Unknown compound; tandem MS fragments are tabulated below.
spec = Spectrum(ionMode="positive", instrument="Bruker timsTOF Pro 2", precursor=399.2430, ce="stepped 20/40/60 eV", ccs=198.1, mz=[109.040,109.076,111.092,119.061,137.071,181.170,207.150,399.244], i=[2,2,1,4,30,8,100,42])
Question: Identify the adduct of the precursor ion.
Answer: [M+H]+
Question: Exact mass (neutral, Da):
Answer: 398.2352
Question: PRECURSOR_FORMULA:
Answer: C19H35N4O3S+
Question: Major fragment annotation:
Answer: 207.150 C12H19N2O+; 181.170 C11H21N2+; 137.071 C7H9N2O+
Question: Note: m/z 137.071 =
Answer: C7H9N2O+
Question: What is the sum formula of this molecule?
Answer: C19H34N4O3S
Question: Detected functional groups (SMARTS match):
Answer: amide, sulfonamide, piperidine, pyrazole
Question: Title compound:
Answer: N-[(1-methanesulfonylpiperidin-4-yl)methyl]-1-(3-methylbutyl)-5-(propan-2-yl)-1H-pyrazole-4-carboxamide
Question: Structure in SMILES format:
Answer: CC(C)CCn1ncc(C(=O)NCC2CCN(S(C)(=O)=O)CC2)c1C(C)C
